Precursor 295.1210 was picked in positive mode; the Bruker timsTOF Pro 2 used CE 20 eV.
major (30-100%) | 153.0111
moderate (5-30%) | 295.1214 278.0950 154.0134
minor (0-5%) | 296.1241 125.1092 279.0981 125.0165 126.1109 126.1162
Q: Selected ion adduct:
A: [M+H]+
Q: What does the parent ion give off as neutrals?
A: H3N (ammonia) to 278.0950
Q: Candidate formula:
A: C15H19ClN2O2
Q: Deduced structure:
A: Cc1ccc(C(=O)N2CCCC(CC(N)=O)C2)c(Cl)c1
